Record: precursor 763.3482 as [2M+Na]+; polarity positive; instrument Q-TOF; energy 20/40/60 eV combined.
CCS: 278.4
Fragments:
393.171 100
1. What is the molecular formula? C20H23FN4O2
2. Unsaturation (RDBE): 11
